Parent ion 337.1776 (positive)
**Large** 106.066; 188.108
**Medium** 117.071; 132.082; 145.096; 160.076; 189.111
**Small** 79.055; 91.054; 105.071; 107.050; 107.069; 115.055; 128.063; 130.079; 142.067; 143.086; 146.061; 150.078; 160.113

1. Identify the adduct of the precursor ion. [M+H]+
2. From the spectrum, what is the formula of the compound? C18H20N6O
3. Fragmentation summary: 188.108 C12H14NO+, 160.076 C10H10NO+, 106.066 C7H8N+
4. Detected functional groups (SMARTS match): amide, benzene ring, pyrazole, pyrimidine
5. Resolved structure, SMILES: Cn1ncc2c(NCc3cccc(NC(=O)C4CCC4)c3)ncnc21
6. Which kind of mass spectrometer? Bruker timsTOF Pro 2
7. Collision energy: 40 eV
8. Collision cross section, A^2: 182.7
